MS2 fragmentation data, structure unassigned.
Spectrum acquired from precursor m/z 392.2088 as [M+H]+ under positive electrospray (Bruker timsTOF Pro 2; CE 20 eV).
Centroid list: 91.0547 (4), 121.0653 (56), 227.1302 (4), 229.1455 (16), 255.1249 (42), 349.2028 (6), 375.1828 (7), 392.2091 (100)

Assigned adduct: [M+H]+. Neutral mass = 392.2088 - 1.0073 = 391.2015 Da.
Formula: C22H25N5O2, +1.8 ppm, RDBE 13 (one of 64 candidates at 10 ppm).
Observed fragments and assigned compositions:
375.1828 C22H23N4O2+, loss of ammonia (H3N)
255.1249 C14H15N4O+, loss of C8H11NO
229.1455 C13H17N4+, loss of C9H9NO2
227.1302 C13H15N4+, loss of C9H11NO2
121.0653 C8H9O+, loss of C14H17N5O
91.0547 C7H7+, loss of C15H19N5O2; benzyl/tropylium
Cleavage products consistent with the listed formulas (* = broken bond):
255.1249 *C(=O)N1CCCC(c2n[nH]c(-c3ccccc3)n2)C1
229.1455 *N1CCCC(c2n[nH]c(-c3ccccc3)n2)C1
227.1302 *N1CCCC(c2n[nH]c(-c3ccccc3)n2)C1
121.0653 *Cc1ccccc1OC
Taken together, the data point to COc1ccccc1CNC(=O)N1CCCC(c2n[nH]c(-c3ccccc3)n2)C1 (C22H25N5O2).
